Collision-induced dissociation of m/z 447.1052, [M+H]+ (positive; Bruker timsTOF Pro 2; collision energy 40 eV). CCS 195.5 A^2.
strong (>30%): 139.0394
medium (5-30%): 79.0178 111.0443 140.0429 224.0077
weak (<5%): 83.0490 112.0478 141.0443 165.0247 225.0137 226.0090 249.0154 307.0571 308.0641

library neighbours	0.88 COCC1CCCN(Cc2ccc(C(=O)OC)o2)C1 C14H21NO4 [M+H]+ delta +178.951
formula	C21H22N2O5S2
groups	ester; methoxy; thioether; furan; thiophene; pyrimidine
smiles	C1(Cn2c(SCc3ccc(C(=O)OC)o3)nc3sc4c(c3c2=O)CCC4)CCCO1
